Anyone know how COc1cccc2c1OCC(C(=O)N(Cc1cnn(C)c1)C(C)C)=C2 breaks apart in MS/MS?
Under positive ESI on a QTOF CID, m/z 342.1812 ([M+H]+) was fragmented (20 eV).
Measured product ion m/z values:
# mass | intensity | Annotation
342.182 | 57 | C19H24N3O3+
271.109 | 100 | 
243.113 | 17 | 
217.098 | 10 | C12H13N2O2+
191.071 | 22 | C11H11O3+
189.055 | 65 | C11H9O3+
152.119 | 20 | C8H14N3+
95.061 | 92 | C5H7N2+
